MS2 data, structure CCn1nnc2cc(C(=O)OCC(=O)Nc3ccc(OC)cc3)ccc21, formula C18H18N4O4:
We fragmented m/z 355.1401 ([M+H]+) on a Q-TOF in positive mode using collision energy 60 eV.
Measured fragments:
mz,intensity
80.0499,4
90.0345,18
108.0448,10
117.0582,3
118.0304,29
136.0397,2
146.0351,3
164.0460,100
192.0773,8
